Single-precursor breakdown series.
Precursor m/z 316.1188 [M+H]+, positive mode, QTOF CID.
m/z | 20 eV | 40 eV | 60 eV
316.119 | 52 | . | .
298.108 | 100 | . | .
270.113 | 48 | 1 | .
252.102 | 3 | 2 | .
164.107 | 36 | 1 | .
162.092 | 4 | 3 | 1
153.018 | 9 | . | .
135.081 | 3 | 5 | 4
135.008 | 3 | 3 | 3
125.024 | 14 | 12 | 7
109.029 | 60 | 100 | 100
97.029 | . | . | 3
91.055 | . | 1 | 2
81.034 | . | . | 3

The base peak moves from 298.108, C17H16NO4+, at the lowest energy to 109.029, C6H5O2+, at the highest.
fragments: 298.108 C17H16NO4+, 270.113 C16H16NO3+, 164.107 C10H14NO+, 125.024 C6H5O3+, 109.029 C6H5O2+
formula: C17H17NO5
smiles: COc1ccc2c(c1)CN(C(=O)c1ccoc1CC(=O)O)CC2
